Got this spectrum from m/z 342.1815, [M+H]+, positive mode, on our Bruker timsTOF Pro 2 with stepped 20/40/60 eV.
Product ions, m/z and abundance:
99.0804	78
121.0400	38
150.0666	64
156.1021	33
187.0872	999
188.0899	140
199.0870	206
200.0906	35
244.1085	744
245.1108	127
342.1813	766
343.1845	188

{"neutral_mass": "341.1739", "precursor_ion": "C19H24N3O3+", "formula": "C19H23N3O3", "rdbe": "10", "groups": "amide; benzene ring; pyridine", "smiles": "CC(C)(C)CC(=O)NCC(=O)Nc1cnccc1Oc1ccccc1", "name": "3,3-dimethyl-N-{[(4-phenoxypyridin-3-yl)carbamoyl]methyl}butanamide"}
